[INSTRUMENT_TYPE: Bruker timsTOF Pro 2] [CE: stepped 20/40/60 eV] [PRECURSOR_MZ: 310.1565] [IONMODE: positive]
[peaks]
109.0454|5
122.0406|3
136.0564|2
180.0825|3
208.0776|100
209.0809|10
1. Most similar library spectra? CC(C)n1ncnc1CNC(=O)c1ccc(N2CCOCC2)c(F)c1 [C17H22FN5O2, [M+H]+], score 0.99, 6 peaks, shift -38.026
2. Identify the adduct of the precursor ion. [M+H]+
3. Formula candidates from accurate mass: C15H20FN3O3 (+1.1 ppm), C10H21ClFN7O (+3.9 ppm), C13H25FNO4P (-4.2 ppm), C8H17F2N9O2 (+6.1 ppm), C13H20ClN7 (+7.6 ppm); 27 CHNOPSFCl formulas within 10 ppm
4. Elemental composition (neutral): C15H20FN3O3
5. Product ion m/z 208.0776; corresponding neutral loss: C4H10N2O
6. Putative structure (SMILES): CC(=O)NCCNC(=O)c1ccc(N2CCOCC2)c(F)c1
7. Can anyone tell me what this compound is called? N-(2-{[3-fluoro-4-(morpholin-4-yl)phenyl]formamido}ethyl)acetamide
